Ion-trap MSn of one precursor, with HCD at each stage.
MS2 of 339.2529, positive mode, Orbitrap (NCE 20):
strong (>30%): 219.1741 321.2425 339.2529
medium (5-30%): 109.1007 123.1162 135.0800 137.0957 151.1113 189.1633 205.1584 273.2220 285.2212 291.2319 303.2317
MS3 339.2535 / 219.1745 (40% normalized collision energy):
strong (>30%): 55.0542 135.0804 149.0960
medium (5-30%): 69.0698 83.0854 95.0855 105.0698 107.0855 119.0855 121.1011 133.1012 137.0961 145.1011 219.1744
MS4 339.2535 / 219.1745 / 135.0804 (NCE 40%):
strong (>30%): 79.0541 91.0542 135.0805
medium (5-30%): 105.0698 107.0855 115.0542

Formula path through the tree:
C20H35O4+, minus C5H12O3 gives C15H23O+, minus C6H12 gives C9H11O+
1. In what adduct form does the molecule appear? [M+H]+
2. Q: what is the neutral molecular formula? C20H34O4
3. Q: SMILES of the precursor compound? CC1=CC(=O)C2C(C)(C)CCCC2(C)C1CCC(C)(O)C(O)CO
